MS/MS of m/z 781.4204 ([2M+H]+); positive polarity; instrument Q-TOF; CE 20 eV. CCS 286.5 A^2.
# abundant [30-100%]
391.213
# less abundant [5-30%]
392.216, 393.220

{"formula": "C23H26N4O2", "precursor_ion": "C46H53N8O4+", "fragments": "391.213 C23H27N4O2+"}
